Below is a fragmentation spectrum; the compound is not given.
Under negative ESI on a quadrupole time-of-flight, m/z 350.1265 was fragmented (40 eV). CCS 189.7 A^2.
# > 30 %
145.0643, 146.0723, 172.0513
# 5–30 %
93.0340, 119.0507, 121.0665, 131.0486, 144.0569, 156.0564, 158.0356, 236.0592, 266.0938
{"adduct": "[M-H]-", "neutral_mass": "351.1331", "precursor_ion": "C18H16N5O3-", "fragments": "144.0569 C8H6N3-, 121.0665 C8H9O-, 119.0507 C8H7O-", "formula": "C18H17N5O3", "smiles": "Cc1c(NC(=O)c2ccc3c(c2)OCCCO3)cccc1-n1cnnn1"}
